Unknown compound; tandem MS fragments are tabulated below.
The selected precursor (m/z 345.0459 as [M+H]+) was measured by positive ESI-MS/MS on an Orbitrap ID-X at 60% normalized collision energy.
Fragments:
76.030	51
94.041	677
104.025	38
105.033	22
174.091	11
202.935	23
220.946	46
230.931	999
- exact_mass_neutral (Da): 344.0386
- Molecular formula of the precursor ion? C13H18IN2O+
- Assign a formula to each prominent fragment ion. 230.931 C7H4IO+, 104.025 C7H4O+, 76.030 C6H4+
- Write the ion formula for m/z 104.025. C7H4O+
- Which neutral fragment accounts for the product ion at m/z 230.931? C6H14N2
- Motif-indicating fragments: 105.033 = benzoyl
- What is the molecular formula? C13H17IN2O
- In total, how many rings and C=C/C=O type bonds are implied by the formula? 6
- Notes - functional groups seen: amide, tertiary amine, benzene ring, piperazine
- What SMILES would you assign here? CCN1CCN(C(=O)c2ccccc2I)CC1
